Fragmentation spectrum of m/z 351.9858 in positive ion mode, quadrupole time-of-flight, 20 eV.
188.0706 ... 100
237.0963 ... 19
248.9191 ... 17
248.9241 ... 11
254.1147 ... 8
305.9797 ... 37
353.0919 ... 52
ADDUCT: [M+H]+
FORMULA: C11H14BrNO5S
FRAGMENTS: 305.9797 C10H13BrNO3S+
SMILES: c1(S(=O)(=O)N(C)C(C)C(=O)O)cc(Br)cc(OC)c1
